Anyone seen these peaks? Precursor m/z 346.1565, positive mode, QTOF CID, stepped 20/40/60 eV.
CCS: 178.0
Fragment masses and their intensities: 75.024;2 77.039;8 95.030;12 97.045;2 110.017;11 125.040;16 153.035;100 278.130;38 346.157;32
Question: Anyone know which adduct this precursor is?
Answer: [M+H]+
Question: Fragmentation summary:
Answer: 278.130 C14H17FN3O2+; 153.035 C8H6FO2+; 125.040 C7H6FO+
Question: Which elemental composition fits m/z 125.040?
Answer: C7H6FO+
Question: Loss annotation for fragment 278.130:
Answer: C4H4O
Question: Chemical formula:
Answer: C18H20FN3O3
Question: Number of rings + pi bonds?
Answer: 10
Question: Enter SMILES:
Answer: COc1cccc(C(=O)N2CCCC(c3noc(C4CC4)n3)C2)c1F
Question: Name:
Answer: 3-(5-cyclopropyl-1,2,4-oxadiazol-3-yl)-1-(2-fluoro-3-methoxybenzoyl)piperidine
